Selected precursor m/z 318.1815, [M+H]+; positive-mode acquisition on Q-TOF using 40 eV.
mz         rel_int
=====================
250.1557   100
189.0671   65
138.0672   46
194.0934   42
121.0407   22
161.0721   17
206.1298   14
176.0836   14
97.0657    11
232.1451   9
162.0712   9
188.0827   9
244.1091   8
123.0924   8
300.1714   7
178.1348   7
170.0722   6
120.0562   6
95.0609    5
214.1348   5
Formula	C17H23N3O3
Rdbe	8
Smiles	CC1OC(C)C(NC(=O)c2ccnc(NC(=O)C3CC3)c2)C1C
Name	2-cyclopropaneamido-N-(2,4,5-trimethyloxolan-3-yl)pyridine-4-carboxamide
